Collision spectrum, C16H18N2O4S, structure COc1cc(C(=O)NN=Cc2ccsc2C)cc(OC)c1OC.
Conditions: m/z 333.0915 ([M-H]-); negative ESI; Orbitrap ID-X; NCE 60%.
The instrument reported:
                    Mass    RelativeIntensity [%]
-------------------------------------------------
                 41.9980                       34
                102.0342                       20
                109.0289                       15
                125.9950                        8
                137.0237                      100
                137.9951                        9
                152.0471                       26
                153.0185                       17
                155.0341                       20
                163.0266                       25
                178.0500                       18
                247.0424                        8
